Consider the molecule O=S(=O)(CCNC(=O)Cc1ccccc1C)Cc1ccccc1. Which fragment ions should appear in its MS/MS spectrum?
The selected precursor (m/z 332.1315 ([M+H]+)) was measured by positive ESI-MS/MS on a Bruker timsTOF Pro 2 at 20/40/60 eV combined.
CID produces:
Less abundant: 77.039 [C6H5+] 79.055 [C6H7+] 332.131 [C18H22NO3S+] 103.055 [C8H7+] 202.071. Abundant: 91.055 [C7H7+] 200.075 [C9H14NO2S+] 105.070 [C8H9+].
CCS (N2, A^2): 176.7
